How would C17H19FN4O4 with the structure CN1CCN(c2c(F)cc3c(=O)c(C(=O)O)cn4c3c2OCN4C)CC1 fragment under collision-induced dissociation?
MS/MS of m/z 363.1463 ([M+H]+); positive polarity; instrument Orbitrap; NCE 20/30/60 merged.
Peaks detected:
Tall: m/z 72.0804 [C4H10N+]
Medium: m/z 42.0337 [C2H4N+], 44.0493 [C2H6N+], 70.0648 [C4H8N+], 320.1047 [C15H15FN3O4+], 363.1470 [C17H20FN4O4+]
Short: m/z 164.0503, 192.0453 [C10H7FNO2+], 205.0407 [C10H6FN2O2+], 276.1149 [C14H15FN3O2+], 277.0624 [C13H10FN2O4+]
